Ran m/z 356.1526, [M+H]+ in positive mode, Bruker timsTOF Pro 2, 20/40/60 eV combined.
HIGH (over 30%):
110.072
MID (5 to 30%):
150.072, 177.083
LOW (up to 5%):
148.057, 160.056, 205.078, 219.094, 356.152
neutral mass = 355.1445
precursor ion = C18H19FN5O2+
fragments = 177.083 C10H10FN2+; 150.072 C9H9FN+
formula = C18H18FN5O2
rdbe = 12
groups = amide; benzene ring; indole; pyrazole; aryl fluoride
smiles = Fc1ccc2c(CC(NC(C)=O)C(=O)N3CCn4nccc43)c[nH]c2c1
name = N-[3-(6-fluoro-1H-indol-3-yl)-1-oxo-1-{1H,2H,3H-pyrazolo[1,5-a]imidazol-1-yl}propan-2-yl]acetamide
